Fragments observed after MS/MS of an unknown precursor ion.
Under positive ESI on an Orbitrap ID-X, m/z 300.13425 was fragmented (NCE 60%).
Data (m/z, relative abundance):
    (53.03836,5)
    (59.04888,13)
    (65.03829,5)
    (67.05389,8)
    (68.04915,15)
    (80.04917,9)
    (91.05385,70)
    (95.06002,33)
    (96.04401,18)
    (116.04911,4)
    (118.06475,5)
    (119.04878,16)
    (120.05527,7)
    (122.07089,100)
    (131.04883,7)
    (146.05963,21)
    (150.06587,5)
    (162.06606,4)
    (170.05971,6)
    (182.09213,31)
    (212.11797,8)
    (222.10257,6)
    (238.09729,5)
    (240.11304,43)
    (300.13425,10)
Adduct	[M+H]+
Formula	C16H17N3O3
Smiles	COC(=O)C1CCn2c(nnc2C2Cc3ccccc3O2)C1
